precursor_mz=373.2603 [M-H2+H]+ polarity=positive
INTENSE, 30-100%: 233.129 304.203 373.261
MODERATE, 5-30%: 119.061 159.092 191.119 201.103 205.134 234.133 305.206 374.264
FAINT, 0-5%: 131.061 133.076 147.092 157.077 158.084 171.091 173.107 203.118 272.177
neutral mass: 374.2682
candidate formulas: C21H34N4O2 (+1.3 ppm), C11H32F2N10O2 (+2.4 ppm), C16H35ClN8 (+3.6 ppm), C20H38O6 (+4.9 ppm), C17H30N10 (+8.5 ppm); 18 CHNOPSFCl formulas within 10 ppm
formula: C21H34N4O2
precursor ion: C21H33N4O2+
fragments: 304.203 C17H26N3O2+, 233.129 C13H17N2O2+, 201.103 C12H13N2O+, 191.119 C11H15N2O+, 159.092 C10H11N2+
smiles: COCCn1nccc1C12CCC(C1)C2C(=O)NCC(C)(C)N1CCCC1
instrument: Bruker timsTOF Pro 2
collision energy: 20/40/60 eV combined
ccs: 192.0
